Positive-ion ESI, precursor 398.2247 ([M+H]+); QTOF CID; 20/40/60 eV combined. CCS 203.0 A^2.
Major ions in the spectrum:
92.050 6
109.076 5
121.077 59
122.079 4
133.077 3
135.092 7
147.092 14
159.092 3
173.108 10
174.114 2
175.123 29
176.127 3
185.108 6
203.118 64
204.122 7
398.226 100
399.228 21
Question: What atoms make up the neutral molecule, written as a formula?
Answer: C23H28FN3O2
Question: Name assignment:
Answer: 2-{4-[4-(4-fluorophenoxy)piperidine-1-carbonyl]piperidin-1-yl}-5-methylpyridine
Question: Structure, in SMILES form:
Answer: Cc1ccc(N2CCC(C(=O)N3CCC(Oc4ccc(F)cc4)CC3)CC2)nc1
